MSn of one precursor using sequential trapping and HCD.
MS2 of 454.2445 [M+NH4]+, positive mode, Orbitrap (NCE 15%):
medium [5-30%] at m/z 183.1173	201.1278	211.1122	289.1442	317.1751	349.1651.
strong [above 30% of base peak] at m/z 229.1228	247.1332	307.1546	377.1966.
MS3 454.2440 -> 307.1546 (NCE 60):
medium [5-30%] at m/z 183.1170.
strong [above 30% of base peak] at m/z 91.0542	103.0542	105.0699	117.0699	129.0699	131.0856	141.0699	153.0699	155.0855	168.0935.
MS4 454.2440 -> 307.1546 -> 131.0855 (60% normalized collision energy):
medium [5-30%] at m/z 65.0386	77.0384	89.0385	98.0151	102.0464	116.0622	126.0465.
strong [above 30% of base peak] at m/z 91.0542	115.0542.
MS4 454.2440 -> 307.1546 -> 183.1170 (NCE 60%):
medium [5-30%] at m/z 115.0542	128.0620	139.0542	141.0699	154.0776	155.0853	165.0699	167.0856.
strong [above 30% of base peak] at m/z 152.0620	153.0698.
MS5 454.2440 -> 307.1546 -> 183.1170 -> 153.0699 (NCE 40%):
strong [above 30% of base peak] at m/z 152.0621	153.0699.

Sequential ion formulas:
C23H36NO8+ -(C6H13NO3)-> C17H23O5+ -(C7H12O5)-> C10H11+
{"formula": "C23H32O8", "class": "Terpene lactones", "np_class": "Terpenoids > Sesquiterpenoids", "smiles": "C(OC(=O)C(C)C)C1=C(C(C)CCCOC(C)=O)C(OC(C)=O)C2C(=C)C(=O)OC2C1"}
